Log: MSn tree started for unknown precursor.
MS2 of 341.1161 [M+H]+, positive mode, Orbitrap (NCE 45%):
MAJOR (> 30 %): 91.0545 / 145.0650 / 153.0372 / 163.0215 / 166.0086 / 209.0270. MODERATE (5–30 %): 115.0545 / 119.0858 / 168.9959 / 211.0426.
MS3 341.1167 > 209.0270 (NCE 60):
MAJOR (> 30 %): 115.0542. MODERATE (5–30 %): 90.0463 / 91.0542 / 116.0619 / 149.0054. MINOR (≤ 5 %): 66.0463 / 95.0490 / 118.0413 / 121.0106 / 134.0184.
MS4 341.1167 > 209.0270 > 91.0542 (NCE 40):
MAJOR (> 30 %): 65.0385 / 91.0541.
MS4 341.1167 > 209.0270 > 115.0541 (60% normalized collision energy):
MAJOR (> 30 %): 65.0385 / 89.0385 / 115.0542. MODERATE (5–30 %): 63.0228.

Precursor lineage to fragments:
C15H21N2O5S+ -(C5H12N2O2)-> C10H9O3S+ -(CH2O3S)-> C9H7+
{"formula": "C15H20N2O5S", "smiles": "CC(C)c1ccc(C(=O)O)cc1S(=O)(=O)N1CCNC(=O)CC1"}
